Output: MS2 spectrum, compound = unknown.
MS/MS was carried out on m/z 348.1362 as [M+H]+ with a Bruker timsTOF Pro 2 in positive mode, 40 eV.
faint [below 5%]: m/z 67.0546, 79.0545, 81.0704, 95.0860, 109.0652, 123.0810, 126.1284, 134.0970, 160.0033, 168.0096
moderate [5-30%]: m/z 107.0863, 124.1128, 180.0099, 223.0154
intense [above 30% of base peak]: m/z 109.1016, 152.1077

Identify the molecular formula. C15H20F3N3OS. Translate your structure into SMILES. C1CCCC2CCN(C(=O)NCCc3nc(C(F)(F)F)cs3)C12. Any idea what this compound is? N-{2-[4-(trifluoromethyl)-1,3-thiazol-2-yl]ethyl}-octahydro-1H-indole-1-carboxamide.
